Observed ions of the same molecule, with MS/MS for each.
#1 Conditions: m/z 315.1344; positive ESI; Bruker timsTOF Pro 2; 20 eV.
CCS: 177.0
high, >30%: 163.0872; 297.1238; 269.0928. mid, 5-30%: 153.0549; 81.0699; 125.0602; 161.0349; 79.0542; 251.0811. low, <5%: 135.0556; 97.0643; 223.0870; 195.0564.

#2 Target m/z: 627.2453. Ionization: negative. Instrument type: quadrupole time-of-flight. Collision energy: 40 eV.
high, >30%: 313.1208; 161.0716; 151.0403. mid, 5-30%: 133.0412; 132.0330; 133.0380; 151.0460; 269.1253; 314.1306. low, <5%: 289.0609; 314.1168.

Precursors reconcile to 314.1271 from 315.1344 as [M+H]+; 314.1263 from 627.2453 as [2M-H]-.
1. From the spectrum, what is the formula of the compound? C17H18N2O4
2. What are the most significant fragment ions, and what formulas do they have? from the [M+H]+ precursor, 297.1238 C17H17N2O3+, 269.0928 C15H13N2O3+, 163.0872 C9H11N2O+, 153.0549 C8H9O3+, 81.0699 C6H9+
3. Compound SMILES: CCOc1ccc(C#N)cc1NC(=O)C1CC=CCC1C(=O)O
